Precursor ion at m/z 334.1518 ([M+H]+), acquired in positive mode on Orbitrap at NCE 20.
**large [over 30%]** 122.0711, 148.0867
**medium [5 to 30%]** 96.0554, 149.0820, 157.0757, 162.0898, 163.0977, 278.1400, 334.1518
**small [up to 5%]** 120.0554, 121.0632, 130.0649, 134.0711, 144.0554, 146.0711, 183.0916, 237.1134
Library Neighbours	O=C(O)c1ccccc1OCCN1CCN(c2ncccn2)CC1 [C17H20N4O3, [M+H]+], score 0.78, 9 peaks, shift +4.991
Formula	C16H15N9
Precursor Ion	C16H16N9+
Rdbe	14
Groups	benzene ring; piperazine; pyrimidine
Name	2-(4-{[1,2,3,4]TETRAZOLO[5,1-A]PHTHALAZIN-6-YL}PIPERAZIN-1-YL)PYRIMIDINE
Smiles	C1CN(c2nn3nnnc3c3ccccc23)CCN1c1ncccn1
